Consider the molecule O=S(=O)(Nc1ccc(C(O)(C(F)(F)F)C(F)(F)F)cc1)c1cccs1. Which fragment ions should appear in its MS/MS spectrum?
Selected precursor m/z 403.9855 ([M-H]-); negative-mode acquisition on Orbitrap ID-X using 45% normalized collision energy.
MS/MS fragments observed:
weak (≤ 5 %) at m/z 270.020, 314.983.
medium (5–30 %) at m/z 238.000, 403.984.
strong (> 30 %) at m/z 333.981.
